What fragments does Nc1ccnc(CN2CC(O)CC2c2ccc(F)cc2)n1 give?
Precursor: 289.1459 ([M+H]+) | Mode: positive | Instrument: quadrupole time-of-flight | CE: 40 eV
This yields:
254.110:14 167.094:27 163.080:99 162.073:59 161.083:9 150.067:7 148.057:7 147.062:8 146.054:18 135.065:8 123.067:13 122.072:10 110.072:34 109.064:100 96.057:24
